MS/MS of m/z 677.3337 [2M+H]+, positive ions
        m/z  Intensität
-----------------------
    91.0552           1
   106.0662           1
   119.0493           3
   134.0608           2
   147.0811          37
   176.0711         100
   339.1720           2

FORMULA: C20H22N2O3
SMILES: CC(=O)NCc1cccc(C(=O)NCCc2ccc3c(c2)CCO3)c1
INSTRUMENT: Bruker timsTOF Pro 2
COLLISION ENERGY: 60 eV
CCS: 251.1
